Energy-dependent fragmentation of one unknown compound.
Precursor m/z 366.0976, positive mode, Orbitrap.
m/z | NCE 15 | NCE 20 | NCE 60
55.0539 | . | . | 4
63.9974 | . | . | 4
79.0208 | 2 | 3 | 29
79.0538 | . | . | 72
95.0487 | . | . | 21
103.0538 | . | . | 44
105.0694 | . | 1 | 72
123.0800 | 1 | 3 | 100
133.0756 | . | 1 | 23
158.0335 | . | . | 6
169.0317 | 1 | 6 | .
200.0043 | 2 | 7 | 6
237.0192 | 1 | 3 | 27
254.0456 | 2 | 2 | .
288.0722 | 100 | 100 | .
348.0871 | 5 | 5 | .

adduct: [M+H]+
fragments: 237.0192 C9H8F3O2S+, 95.0487 C6H7O+, 79.0538 C6H7+
formula: C15H18F3NO4S
smiles: C(F)(F)(F)c1cc(CNC(=O)C2(O)CCCC2)cc(S(C)(=O)=O)c1
